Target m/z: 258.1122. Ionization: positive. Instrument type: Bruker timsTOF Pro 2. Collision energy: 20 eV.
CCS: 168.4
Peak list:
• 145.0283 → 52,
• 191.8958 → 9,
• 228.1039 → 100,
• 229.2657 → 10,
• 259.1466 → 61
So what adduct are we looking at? [M+H-H2O]+. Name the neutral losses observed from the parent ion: CH2O (formaldehyde) to 228.1039. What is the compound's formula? C15H17NO4. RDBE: 8. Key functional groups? carboxylic acid; amide; methoxy; benzene ring. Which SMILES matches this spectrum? c1(C(=O)O)cc(CNC(=O)C2CC=CC2)ccc1OC.
